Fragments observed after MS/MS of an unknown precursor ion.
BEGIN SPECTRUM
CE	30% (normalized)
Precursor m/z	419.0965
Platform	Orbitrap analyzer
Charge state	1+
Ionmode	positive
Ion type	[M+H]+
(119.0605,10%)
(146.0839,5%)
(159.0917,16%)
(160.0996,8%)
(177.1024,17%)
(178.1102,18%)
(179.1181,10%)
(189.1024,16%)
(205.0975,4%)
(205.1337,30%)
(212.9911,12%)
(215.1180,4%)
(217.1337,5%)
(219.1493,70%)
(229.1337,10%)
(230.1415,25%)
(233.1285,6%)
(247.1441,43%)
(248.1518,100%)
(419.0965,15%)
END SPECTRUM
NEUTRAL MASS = 418.0892
FRAGMENTS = 248.1518 C14H20N2O2+; 247.1441 C14H19N2O2+; 219.1493 C13H19N2O+
FORMULA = C20H23BrN2O3
GROUPS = amide, aniline nitrogen, benzene ring, morpholine, aryl bromide
SMILES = CC(C)(Oc1ccc(Br)cc1)C(=O)Nc1ccccc1N1CCOCC1
